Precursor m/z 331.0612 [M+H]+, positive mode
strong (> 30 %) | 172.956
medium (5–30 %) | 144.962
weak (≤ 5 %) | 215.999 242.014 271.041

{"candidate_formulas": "C14H16Cl2N2O3 (+0.4 ppm), C21H14S2 (+0.7 ppm), C11H15ClF3N2O2P (+8.3 ppm), C10H12Cl2N8O (+8.5 ppm); 101 CHNOPSFCl formulas within 10 ppm", "formula": "C14H16Cl2N2O3", "groups": "carboxylic acid; amide; tertiary amine; benzene ring; piperazine; aryl chloride", "smiles": "O=C(O)CCN1CCN(C(=O)c2ccc(Cl)cc2Cl)CC1", "instrument": "Bruker timsTOF Pro 2", "collision_energy": "40 eV", "ccs": "177.4"}
